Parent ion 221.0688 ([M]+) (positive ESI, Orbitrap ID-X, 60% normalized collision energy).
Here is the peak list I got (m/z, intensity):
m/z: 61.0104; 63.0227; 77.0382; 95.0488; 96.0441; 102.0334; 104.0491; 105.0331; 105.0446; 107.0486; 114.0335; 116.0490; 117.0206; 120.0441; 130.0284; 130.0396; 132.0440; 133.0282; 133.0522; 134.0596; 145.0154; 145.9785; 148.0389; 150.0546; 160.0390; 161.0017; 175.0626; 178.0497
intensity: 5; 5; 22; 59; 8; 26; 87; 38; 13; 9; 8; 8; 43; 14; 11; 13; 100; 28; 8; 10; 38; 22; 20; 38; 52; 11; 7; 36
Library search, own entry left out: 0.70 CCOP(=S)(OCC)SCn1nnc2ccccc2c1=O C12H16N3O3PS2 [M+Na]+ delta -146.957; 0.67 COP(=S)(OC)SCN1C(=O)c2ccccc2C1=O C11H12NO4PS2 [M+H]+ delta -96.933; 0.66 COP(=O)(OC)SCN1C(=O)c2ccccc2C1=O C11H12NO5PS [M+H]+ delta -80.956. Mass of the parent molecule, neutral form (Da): 221.0688. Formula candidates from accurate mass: C11H11NO4 (+2.4 ppm), C8H12FNO5 (-2.7 ppm), C12H7N5 (-3.6 ppm); 4 CHNOPSFCl formulas within 5 ppm. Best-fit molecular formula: C11H11NO4. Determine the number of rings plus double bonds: 7. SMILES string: COc1cc2cc(C(=O)O)[nH]c2cc1OC.
